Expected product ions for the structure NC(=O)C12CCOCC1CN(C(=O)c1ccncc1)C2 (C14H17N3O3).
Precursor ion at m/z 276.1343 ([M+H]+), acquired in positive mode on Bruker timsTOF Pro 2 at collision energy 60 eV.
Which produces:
Ion m/z;intensity (%)
79.042;100
80.050;64
94.065;13
78.034;9
161.071;8
107.060;7
93.057;6
183.092;6
96.082;5
108.044;5
121.075;5
105.045;5
Collision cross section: 166.6
